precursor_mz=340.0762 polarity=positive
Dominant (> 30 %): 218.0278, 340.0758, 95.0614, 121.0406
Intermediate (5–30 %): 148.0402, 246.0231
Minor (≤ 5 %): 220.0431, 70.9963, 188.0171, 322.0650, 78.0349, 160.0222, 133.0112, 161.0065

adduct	[M+H]+
formula	C17H13N3O3S
fragments	246.0231 C12H8NO3S+; 220.0431 C11H10NO2S+; 218.0278 C11H8NO2S+; 121.0406 C6H5N2O+; 95.0614 C5H7N2+
smiles	O=C(Cc1csc(-c2ccc3c(c2)OCO3)n1)Nc1cccnc1
instrument	Bruker timsTOF Pro 2
collision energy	20/40/60 eV combined
ccs	183.2
